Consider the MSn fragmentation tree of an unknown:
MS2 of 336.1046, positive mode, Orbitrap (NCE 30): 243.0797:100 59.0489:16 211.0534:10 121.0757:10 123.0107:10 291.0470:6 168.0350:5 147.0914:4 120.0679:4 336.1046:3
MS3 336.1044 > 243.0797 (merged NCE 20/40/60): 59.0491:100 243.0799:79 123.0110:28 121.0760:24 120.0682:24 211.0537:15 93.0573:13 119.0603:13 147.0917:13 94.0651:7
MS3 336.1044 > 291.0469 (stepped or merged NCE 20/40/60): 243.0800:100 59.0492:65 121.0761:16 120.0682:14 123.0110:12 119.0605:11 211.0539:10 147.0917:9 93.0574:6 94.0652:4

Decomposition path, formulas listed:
C12H22N3O4S2+ -(C2H7N)-> C10H15N2O4S2+
What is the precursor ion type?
[M+H]+
Which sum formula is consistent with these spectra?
C12H21N3O4S2
Predicted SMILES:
CN=S(=O)(c1ccc(NS(=O)(=O)CCOC)cc1)N(C)C
Known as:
4-(2-methoxyethanesulfonamido)-N,N,N-trimethylbenzene-1-sulfonoimidamide
